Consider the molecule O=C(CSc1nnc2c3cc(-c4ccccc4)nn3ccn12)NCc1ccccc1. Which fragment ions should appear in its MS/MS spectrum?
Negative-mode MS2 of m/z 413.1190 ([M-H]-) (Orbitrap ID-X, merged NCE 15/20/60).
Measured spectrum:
(41.9980 21) "CNO-" | (72.9747 11) "C2HOS-" | (178.0322 100) | (234.0770 26) | (266.0496 8) "C13H8N5S-" | (339.1353 15)
